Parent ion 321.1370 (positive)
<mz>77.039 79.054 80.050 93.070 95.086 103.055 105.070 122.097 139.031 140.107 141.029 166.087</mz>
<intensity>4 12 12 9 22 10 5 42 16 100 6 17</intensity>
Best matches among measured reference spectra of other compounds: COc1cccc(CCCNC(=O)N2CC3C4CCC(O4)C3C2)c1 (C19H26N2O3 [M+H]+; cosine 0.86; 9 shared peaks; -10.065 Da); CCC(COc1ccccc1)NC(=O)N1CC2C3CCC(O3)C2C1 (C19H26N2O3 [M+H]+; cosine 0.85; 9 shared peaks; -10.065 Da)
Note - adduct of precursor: [M+H]+
Candidate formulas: C8H23ClFN6O2P (+1.4 ppm), C17H21ClN2O2 (+1.8 ppm), C11H21F4N2O2P (+6.4 ppm), C9H18FN8O2P (+7.1 ppm); 48 CHNOPSFCl formulas within 10 ppm
What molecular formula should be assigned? C17H21ClN2O2
Looking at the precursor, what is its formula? C17H22ClN2O2+
Which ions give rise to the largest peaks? 140.107 C8H14NO+, 122.097 C8H12N+, 95.086 C7H11+
Write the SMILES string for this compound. CC(NC(=O)N1CC2C3CCC(O3)C2C1)c1cccc(Cl)c1
Instrument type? Bruker timsTOF Pro 2
Collision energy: 40 eV
CCS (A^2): 176.6
